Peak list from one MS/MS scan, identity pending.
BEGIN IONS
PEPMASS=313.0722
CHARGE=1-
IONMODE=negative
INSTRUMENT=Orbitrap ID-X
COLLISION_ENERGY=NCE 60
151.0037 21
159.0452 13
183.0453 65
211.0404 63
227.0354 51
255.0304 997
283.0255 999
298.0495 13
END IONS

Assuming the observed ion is [M-H]-, M is 313.0722 + 1.0073 = 314.0795 Da.
For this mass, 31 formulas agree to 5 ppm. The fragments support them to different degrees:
C9H16ClFN4O5 +0.5 ppm, 96%
C8H16FN4O6P +1.0 ppm, 99%
C17H14O6 +1.4 ppm, 100%
C9H15F5O6 +1.9 ppm, 96%
C15H16F2O3S +2.1 ppm, 97%
The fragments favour C17H14O6 (+1.4 ppm; RDBE 11).
Interpreting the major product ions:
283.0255 C15H7O6-, loss of C2H6
255.0304 C14H7O5-, loss of C3H6O
Explained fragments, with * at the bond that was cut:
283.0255 *Oc1cc(O)c2c(=O)c(O*)c(-c3ccc(O)cc3)oc2c1
Pathway/superclass/class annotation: Shikimates and Phenylpropanoids > Flavonoids > Flavonols
Detected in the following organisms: Glycyrrhiza glabra, Chiliadenus iphionoides, Glycyrrhiza aspera, Cistus laurifolius and 40 more
On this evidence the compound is Kumatakenin (C17H14O6), SMILES c1cc(O)ccc1-c1oc2cc(OC)cc(O)c2c(=O)c1OC.
